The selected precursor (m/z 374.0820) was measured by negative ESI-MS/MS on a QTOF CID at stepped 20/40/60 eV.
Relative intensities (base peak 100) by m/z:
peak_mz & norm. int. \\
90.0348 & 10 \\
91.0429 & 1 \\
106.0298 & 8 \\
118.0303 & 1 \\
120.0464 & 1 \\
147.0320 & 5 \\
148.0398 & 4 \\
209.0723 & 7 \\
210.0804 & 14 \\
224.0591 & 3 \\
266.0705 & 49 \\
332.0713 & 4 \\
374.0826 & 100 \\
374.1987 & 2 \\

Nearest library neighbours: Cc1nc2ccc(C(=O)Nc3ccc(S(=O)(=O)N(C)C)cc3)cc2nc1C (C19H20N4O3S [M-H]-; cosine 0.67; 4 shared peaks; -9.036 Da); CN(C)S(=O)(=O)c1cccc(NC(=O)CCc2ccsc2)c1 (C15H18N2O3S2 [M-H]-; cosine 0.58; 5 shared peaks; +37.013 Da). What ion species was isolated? [M-H]-. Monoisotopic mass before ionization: 375.0889. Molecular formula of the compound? C17H17N3O5S. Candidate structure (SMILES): CN(C)S(=O)(=O)c1cccc(NC(=O)c2ccc3c(c2)OCC(=O)N3)c1.
